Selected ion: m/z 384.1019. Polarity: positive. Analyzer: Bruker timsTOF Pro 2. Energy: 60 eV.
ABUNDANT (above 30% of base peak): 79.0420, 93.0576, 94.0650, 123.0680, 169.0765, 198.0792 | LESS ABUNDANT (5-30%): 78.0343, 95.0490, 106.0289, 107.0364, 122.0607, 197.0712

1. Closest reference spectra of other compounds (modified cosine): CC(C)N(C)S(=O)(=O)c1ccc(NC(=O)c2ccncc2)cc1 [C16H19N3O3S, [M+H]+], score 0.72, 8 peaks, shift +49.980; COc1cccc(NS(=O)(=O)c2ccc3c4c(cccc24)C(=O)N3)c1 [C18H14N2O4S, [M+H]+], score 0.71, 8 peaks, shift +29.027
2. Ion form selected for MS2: [M+H]+
3. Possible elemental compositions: C19H17N3O4S (+1.7 ppm), C13H20Cl2FN5O3 (+5.0 ppm), C19H20ClF2NOS (+6.3 ppm), C15H13N9O2S (+8.7 ppm), C22H19ClFNS (+9.3 ppm); 147 CHNOPSFCl formulas within 10 ppm
4. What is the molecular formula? C19H17N3O4S
5. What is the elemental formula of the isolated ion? C19H18N3O4S+
6. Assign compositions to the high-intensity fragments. 169.0765 C11H9N2+, 123.0680 C7H9NO+, 94.0650 C6H8N+, 93.0576 C6H7N+, 79.0420 C5H5N+
7. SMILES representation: COc1cccc(NS(=O)(=O)c2ccc(NC(=O)c3ccncc3)cc2)c1
